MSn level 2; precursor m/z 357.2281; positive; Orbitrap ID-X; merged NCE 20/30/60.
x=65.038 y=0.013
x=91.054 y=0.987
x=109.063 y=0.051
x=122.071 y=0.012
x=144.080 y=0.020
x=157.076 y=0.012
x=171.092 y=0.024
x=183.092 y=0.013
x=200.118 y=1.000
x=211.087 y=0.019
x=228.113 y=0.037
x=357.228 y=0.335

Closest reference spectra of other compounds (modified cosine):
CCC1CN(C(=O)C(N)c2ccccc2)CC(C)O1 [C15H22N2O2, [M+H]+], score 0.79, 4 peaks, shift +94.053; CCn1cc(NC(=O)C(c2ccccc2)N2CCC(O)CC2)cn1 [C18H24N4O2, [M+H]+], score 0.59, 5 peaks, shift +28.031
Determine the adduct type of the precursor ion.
[M+H]+
Elemental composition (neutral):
C20H28N4O2
Can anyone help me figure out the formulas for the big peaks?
228.113 C13H14N3O+, 200.118 C12H14N3+, 109.063 C5H7N3+, 91.054 C7H7+
SMILES:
CC(NC(=O)C(N)Cc1cn(Cc2ccccc2)cn1)C1CCOCC1
